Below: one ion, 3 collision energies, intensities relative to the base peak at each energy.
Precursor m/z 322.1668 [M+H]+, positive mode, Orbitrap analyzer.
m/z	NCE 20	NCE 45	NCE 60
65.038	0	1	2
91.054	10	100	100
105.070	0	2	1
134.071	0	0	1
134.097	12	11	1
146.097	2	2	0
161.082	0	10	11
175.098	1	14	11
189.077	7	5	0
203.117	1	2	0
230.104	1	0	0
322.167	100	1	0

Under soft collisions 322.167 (C18H20N5O+) leads; under hard collisions 91.054 (C7H7+) leads.
Formula: C18H19N5O
Smiles: Cn1c(N2CCN(Cc3ccccc3)C(=O)C2)nc2cccnc21
